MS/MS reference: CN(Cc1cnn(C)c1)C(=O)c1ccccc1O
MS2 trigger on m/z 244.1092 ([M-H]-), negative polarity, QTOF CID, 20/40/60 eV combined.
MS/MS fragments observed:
|| m/z || Rel. Int. ||
|| 92.0265 || 7 ||
|| 93.0352 || 51 ||
|| 121.0292 || 7 ||
|| 150.0558 || 43 ||
|| 244.1089 || 100 ||
